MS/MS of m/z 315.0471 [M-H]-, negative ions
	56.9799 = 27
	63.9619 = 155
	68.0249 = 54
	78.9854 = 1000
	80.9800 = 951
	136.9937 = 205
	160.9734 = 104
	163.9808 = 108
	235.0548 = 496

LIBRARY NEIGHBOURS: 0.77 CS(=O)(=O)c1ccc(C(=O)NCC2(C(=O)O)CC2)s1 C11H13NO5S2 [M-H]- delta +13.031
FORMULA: C12H16N2O4S2
FRAGMENTS: 235.0548 C11H11N2O2S-; 136.9937 C6H3NOS-; 80.9800 C4HS-; 78.9854 CH3O2S-; 63.9619 O2S-
GROUPS: amide, sulfone, pyrrolidine, thiophene
SMILES: CS(=O)(=O)c1cc(C(=O)NCC(=O)N2CCCC2)cs1
INSTRUMENT: Orbitrap ID-X
COLLISION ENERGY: 30% (normalized)
